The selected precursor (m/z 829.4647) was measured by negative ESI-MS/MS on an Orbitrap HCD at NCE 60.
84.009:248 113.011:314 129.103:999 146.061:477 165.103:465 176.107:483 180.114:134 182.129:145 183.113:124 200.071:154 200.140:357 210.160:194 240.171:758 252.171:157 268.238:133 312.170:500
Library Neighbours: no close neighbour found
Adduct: [M+Cl]-
Formula: C43H66N6O8
Rdbe: 14
Smiles: CCN(CC)CCCCC(NC(=O)C(CC(C)C)NC(=O)C(C)NC(=O)C(Cc1ccccc1)NC(=O)c1ccc(C(C)(C)C)cc1)C(=O)NC(CO)C(=O)OC
